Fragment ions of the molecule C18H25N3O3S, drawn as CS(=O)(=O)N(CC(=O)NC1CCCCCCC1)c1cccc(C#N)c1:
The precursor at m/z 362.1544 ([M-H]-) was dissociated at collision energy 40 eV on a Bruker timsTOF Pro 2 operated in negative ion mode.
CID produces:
strong (>30%): 102.0355 [C7H4N-] 131.0618 [C8H7N2-] 284.1789 [C17H22N3O-]
medium (5-30%): 78.9866 [CH3O2S-] 129.0453 [C8H5N2-] 157.0403 [C9H5N2O-]
weak (<5%): 63.9624 [O2S-] 117.0445 [C7H5N2-]
Ion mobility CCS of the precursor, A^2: 197.6
